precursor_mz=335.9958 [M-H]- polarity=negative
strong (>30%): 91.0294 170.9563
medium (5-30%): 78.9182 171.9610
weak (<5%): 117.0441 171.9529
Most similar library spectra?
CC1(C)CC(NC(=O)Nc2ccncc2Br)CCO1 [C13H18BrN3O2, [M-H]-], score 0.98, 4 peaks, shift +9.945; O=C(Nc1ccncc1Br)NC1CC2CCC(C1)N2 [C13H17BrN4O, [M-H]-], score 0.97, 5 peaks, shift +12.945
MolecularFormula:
C11H11BrF3N3O
Which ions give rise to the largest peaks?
170.9563 C5H4BrN2-, 91.0294 C5H3N2-, 78.9182 Br-
From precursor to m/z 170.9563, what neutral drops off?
C6H6F3NO
Please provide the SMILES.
C1(NC(=O)Nc2ccncc2Br)(C(F)(F)F)CCC1
MS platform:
Bruker timsTOF Pro 2
Which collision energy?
40 eV
Collision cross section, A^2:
181.1
